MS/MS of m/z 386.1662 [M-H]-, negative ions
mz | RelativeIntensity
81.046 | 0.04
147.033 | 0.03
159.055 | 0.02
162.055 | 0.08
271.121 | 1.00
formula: C19H25N5O2S
groups: methoxy, benzene ring, imidazole
smiles: C(C)(C)Cc1nsc(NC(c2cc(OC)cc(OC)c2)c2nccn2C)n1
instrument: Bruker timsTOF Pro 2
collision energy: 40 eV
ccs: 198.7
